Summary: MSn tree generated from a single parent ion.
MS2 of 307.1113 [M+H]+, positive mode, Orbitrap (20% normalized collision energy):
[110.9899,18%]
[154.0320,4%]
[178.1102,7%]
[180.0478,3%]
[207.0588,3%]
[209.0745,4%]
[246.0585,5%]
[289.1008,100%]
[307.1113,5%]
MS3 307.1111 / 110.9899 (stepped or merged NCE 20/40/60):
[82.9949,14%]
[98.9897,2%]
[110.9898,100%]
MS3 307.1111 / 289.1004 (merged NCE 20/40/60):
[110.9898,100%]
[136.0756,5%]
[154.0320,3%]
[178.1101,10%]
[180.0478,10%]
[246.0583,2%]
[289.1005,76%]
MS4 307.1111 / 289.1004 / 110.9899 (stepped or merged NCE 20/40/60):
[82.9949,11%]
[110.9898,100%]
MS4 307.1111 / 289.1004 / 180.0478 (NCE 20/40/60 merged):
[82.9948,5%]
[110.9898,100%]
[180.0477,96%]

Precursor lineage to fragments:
C15H19N2O3S+, minus C10H16N2O2 gives C5H3OS+
C15H19N2O3S+, minus H2O gives C15H17N2O2S+, minus C10H14N2O gives C5H3OS+
C15H19N2O3S+, minus H2O gives C15H17N2O2S+, minus C6H7NO gives C9H10NOS+
Question: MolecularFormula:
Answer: C15H18N2O3S
Question: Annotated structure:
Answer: s1cccc1C(=O)N1CCN(CC(O)c2ccco2)CC1
